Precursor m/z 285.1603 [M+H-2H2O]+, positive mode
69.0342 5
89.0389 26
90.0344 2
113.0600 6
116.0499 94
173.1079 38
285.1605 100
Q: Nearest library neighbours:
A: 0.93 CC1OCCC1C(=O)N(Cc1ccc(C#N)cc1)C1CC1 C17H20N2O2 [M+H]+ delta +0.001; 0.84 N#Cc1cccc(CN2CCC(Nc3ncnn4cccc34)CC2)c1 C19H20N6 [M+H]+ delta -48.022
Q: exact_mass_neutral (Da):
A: 320.1736
Q: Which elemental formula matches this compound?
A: C17H24N2O4
Q: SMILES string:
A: O=C(COCC1CCCO1)NC1CCCOC1c1ccncc1
Q: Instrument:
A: Bruker timsTOF Pro 2
Q: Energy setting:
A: 20/40/60 eV combined
Q: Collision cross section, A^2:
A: 169.5
